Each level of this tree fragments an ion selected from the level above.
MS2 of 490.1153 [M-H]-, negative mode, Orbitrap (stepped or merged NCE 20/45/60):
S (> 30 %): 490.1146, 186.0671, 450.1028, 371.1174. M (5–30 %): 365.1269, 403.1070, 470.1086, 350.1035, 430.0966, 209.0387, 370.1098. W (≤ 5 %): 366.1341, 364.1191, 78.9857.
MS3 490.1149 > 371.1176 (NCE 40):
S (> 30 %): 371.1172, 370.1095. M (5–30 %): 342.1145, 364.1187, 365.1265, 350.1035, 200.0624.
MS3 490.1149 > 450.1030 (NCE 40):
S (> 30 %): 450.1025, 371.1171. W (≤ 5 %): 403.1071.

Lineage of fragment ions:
C22H19F3N5O3S- -(F2H2)-> C22H17FN5O3S-
What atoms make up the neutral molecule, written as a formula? C22H20F3N5O3S. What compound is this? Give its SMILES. CS(=O)(=O)c1cccc(CNc2nc(Nc3ccc4c(c3)CCC(=O)N4)ncc2C(F)(F)F)c1.
